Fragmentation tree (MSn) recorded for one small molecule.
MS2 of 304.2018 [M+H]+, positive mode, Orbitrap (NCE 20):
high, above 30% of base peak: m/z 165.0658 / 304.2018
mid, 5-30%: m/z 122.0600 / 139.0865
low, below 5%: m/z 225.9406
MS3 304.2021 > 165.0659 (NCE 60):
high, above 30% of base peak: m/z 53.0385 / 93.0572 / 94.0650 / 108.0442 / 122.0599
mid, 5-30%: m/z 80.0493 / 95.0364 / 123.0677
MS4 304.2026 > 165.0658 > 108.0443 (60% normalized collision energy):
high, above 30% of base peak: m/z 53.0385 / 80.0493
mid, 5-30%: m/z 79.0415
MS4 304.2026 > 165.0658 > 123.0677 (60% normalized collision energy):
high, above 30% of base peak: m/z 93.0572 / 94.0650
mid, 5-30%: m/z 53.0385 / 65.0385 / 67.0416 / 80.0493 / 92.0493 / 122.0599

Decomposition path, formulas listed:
C17H26N3O2+ -(C9H17N)-> C8H9N2O2+ -(C2H3NO)-> C6H6NO+
C17H26N3O2+ -(C9H17N)-> C8H9N2O2+ -(CNO)-> C7H9NO+
Q: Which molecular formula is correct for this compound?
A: C17H25N3O2
Q: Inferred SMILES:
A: COc1ccncc1CNC(=O)NC1CC1C1CCCCC1
